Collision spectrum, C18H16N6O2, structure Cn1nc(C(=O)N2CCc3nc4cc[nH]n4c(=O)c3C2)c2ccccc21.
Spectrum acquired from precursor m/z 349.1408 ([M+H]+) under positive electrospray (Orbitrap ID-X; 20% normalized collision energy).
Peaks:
mz,intensity,formula
174.066,100,C9H8N3O+
159.055,64,C9H7N2O+
176.082,33,C9H10N3O+
349.141,29,C18H17N6O2+
177.065,11,
162.066,6,C8H8N3O+
135.044,6,
289.099,4,
